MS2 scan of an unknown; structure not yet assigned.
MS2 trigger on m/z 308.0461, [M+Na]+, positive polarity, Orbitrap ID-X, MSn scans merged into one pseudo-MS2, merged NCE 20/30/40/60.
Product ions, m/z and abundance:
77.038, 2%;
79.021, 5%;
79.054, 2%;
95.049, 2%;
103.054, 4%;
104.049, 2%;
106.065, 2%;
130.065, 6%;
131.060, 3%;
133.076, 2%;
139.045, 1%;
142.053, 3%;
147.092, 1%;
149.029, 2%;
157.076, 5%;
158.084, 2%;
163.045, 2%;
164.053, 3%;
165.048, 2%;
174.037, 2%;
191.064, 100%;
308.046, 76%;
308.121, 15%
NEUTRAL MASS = 285.0568
PRECURSOR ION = C13H13ClFNNaO3+
FORMULA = C13H13ClFNO3
RDBE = 7
GROUPS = carboxylic acid; amide; benzene ring; piperidine; aryl fluoride; aryl chloride
SMILES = O=C(O)C1CCCN(C(=O)c2c(F)cccc2Cl)C1
